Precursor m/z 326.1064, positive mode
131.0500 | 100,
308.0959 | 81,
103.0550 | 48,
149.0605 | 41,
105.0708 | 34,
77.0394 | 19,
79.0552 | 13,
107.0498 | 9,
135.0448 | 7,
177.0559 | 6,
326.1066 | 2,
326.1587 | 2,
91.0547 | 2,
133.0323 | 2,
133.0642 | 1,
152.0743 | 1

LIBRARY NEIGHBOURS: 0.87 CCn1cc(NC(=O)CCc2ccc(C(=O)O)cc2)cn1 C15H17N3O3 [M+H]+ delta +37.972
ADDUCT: [M+H]+
FORMULA: C15H19NO5S
PRECURSOR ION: C15H20NO5S+
FRAGMENTS: 308.0959 C15H18NO4S+; 149.0605 C9H9O2+; 131.0500 C9H7O+; 107.0498 C7H7O+; 105.0708 C8H9+; 103.0550 C8H7+; 79.0552 C6H7+; 77.0394 C6H5+
SMILES: CC1(NC(=O)CCc2ccc(C(=O)O)cc2)CCS(=O)(=O)C1
INSTRUMENT: Bruker timsTOF Pro 2
COLLISION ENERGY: stepped 20/40/60 eV
